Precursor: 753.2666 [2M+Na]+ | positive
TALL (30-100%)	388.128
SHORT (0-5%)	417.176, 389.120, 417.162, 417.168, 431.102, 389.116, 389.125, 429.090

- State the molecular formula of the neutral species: C20H19N3O4
- Molecular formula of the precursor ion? C40H38N6NaO8+
- Assign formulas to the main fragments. 388.128 C20H19N3NaO4+
- Instrument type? Bruker timsTOF Pro 2
- Which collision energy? 20 eV
- CCS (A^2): 269.4
